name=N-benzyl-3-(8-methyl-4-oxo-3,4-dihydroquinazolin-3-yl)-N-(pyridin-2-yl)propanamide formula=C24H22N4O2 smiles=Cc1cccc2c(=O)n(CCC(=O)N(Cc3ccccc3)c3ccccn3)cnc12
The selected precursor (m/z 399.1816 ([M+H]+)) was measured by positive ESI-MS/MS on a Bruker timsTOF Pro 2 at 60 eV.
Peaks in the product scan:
65.0382: 2
78.0337: 3
91.0544: 100
118.0652: 8
143.0605: 3
161.0714: 57
CCS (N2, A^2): 185.1
